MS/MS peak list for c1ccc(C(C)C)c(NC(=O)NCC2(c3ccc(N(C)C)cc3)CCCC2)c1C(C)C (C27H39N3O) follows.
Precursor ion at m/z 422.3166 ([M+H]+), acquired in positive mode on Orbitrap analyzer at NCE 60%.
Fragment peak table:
strong (>30%): 134.0962 [C9H12N+]
medium (5-30%): 81.0696 [C6H9+] 98.0962 [C6H12N+] 202.1593 [C14H20N+]
weak (<5%): 122.0962 [C8H12N+] 160.1121 [C11H14N+]
